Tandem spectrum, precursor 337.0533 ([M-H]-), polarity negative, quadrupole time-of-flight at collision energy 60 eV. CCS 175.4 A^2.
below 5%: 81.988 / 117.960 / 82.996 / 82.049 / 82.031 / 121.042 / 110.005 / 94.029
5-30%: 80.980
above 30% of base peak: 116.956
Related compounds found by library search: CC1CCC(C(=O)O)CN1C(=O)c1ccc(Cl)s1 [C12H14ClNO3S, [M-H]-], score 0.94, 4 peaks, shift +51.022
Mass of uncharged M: 338.0604
Molecular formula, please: C14H15ClN4O2S
Which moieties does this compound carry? amide; lactam; thiophene; pyrazole; aryl chloride
Enter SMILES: Cn1nccc1C1NC(=O)CCC1NC(=O)c1ccsc1Cl
Known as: 2-chloro-N-[(2R,3R)-2-(1-methyl-1H-pyrazol-5-yl)-6-oxopiperidin-3-yl]thiophene-3-carboxamide
